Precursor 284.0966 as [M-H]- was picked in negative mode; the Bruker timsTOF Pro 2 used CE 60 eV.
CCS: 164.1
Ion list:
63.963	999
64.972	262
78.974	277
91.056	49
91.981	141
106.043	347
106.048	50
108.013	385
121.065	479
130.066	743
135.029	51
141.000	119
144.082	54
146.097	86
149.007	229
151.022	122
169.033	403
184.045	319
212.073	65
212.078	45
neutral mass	285.1035
precursor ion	C13H18NO4S-
fragments	169.033 C8H9O2S-; 108.013 C2H6NO2S-; 63.963 O2S-
formula	C13H19NO4S
rdbe	5
groups	carboxylic acid; sulfonamide; benzene ring
smiles	CCc1ccccc1S(=O)(=O)N(CC)C(C)C(=O)O
